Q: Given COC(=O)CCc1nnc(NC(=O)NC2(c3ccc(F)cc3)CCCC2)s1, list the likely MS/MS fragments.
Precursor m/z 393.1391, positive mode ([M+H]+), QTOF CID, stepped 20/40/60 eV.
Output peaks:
strong (>30%): 114.012 156.023 188.049 393.140
medium (5-30%): 109.045 128.028 158.019 163.092 182.002 199.029 231.055
weak (<5%): 214.028
CCS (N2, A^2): 193.7
